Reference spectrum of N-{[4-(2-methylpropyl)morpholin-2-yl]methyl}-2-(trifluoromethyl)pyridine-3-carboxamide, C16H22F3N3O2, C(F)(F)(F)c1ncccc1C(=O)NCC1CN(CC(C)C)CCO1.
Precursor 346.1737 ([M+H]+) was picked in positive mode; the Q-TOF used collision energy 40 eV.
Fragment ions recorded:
72.081 9 C4H10N+
74.060 2 C3H8NO+
80.050 5 C5H6N+
82.066 8 C5H8N+
95.086 2 C7H11+
98.061 3 C5H8NO+
100.076 66 C5H10NO+
100.113 5 C6H14N+
112.112 3 C7H14N+
128.144 4 C8H18N+
130.123 6 C7H16NO+
146.021 27 C6H3F3N+
154.123 3 C9H16NO+
156.139 77 C9H18NO+
174.016 100 C7H3F3NO+
187.049 4 C8H6F3N2+
247.069 2 C10H10F3N2O2+
290.111 3 C12H15F3N3O2+
346.174 8 C16H23F3N3O2+
Ion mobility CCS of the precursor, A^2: 176.8
